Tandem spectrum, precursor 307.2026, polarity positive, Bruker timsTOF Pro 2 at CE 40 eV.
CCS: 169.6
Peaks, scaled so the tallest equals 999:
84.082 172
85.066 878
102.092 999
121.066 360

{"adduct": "[M+H]+", "neutral_mass": "306.1943", "formula": "C17H26N2O3", "rdbe": "6", "smiles": "COc1ccc(CCC(C)NC(=O)NCC2CCCO2)cc1", "name": "1-[4-(4-methoxyphenyl)butan-2-yl]-3-[(oxolan-2-yl)methyl]urea"}
